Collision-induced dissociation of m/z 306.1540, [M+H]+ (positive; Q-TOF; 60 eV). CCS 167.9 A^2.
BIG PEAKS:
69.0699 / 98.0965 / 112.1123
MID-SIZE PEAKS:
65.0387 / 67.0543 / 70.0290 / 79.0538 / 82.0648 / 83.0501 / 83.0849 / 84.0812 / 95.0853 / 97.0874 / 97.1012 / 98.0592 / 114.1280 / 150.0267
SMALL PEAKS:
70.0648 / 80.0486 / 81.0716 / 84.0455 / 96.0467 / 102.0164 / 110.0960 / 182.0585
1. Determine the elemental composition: C12H18F3N5O
2. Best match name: 3,5-dimethyl-N-{[3-(trifluoromethyl)-1H-1,2,4-triazol-5-yl]methyl}piperidine-1-carboxamide
3. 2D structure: CC1CC(C)CN(C(=O)NCc2nc(C(F)(F)F)n[nH]2)C1
